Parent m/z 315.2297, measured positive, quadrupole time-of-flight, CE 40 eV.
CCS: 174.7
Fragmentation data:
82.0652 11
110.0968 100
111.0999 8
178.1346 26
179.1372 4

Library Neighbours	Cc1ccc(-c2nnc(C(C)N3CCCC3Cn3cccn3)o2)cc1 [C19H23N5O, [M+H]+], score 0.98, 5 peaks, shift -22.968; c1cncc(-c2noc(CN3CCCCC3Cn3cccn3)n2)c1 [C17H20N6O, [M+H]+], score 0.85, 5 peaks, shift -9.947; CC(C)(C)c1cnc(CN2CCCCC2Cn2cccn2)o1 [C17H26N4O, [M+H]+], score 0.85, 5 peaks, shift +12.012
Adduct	[M+H]+
Neutral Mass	314.2219
Candidate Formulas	C19H29F3 (+0.9 ppm), C17H26N6 (+1.7 ppm), C16H30N2O4 (+5.9 ppm); 9 CHNOPSFCl formulas within 10 ppm
Formula	C17H26N6
Fragments	178.1346 C10H16N3+; 110.0968 C7H12N+; 82.0652 C5H8N+
Smiles	c1cnn(CC2CCCCN2Cc2nnc3n2CCCCC3)c1
